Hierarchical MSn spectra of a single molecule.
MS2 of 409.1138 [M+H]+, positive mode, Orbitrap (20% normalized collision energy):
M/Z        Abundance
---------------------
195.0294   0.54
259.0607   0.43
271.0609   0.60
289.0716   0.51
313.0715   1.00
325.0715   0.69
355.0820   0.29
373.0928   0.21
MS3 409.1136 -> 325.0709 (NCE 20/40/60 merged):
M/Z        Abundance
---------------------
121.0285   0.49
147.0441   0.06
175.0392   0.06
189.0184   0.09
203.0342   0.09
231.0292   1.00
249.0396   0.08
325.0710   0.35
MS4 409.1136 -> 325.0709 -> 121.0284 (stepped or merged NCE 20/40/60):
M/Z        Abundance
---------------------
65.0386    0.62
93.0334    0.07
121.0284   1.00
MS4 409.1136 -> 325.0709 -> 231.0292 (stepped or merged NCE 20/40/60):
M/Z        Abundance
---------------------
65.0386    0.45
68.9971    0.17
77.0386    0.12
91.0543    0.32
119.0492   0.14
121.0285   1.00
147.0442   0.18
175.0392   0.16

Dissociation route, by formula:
C19H21O10+ -(CH8O4)-> C18H13O6+ -(C11H8O4)-> C7H5O2+
C19H21O10+ -(CH8O4)-> C18H13O6+ -(C6H6O)-> C12H7O5+
Give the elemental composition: C19H20O10. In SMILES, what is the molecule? O=C(c1ccc(O)cc1)c1c(O)cc(O)c(C2OC(CO)C(O)C(O)C2O)c1O. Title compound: Iriflophenone 3-C-glucoside. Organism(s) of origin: Aquilaria sinensis.
